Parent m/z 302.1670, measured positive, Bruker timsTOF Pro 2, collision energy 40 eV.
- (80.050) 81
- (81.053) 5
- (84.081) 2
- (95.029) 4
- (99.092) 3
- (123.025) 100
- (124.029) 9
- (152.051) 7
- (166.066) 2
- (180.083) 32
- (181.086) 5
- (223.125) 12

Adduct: [M+H]+
Formula: C17H20FN3O
Fragments: 223.125 C12H16FN2O+, 180.083 C10H11FNO+, 152.051 C8H7FNO+, 123.025 C7H4FO+, 95.029 C6H4F+, 80.050 C5H6N+
Groups: amide, tertiary amine, benzene ring, aryl fluoride
Smiles: O=C(c1ccccc1F)N1CCCN(Cc2cc[nH]c2)CC1
